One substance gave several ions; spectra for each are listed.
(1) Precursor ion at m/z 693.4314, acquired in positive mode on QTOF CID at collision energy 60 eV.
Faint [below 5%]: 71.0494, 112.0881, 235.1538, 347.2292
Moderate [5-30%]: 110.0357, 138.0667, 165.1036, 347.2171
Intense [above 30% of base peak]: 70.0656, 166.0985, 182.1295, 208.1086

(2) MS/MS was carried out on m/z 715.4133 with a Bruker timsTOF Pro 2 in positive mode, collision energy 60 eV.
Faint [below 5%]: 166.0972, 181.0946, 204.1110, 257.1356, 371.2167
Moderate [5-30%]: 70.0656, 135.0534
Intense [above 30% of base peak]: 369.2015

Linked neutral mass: 346.2121 from 693.4314 as [2M+H]+, 346.2120 from 715.4133 as [2M+Na]+
Formula	C17H26N6O2
Fragments	from the [2M+Na]+ precursor, 369.2015 C17H26N6NaO2+; 135.0534 C5H8N2NaO+; 70.0656 C4H8N+
Smiles	CC(C)Cn1cc(NC(=O)N2CCCC2c2noc(C(C)C)n2)cn1
